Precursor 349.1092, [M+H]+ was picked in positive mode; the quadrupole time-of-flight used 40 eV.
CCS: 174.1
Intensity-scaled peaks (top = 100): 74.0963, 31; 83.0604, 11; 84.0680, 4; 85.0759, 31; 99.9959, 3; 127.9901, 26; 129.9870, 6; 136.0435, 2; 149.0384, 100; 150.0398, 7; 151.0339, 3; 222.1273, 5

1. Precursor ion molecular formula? C13H22ClN4O3S+
2. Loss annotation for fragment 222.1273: C5H2ClNO
3. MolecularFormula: C13H21ClN4O3S
4. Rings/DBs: 5
5. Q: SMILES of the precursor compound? CCN(CC)S(=O)(=O)N1CCN(C(=O)c2cc(Cl)c[nH]2)CC1
